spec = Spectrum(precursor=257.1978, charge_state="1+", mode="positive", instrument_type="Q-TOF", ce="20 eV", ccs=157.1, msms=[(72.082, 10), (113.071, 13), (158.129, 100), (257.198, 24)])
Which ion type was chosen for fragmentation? [M+H]+. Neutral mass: 256.1899. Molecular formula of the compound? C12H24N4O2. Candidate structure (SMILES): O=C(N(C)C)N1CCN(C(=O)C(N)C(C)C)CC1.
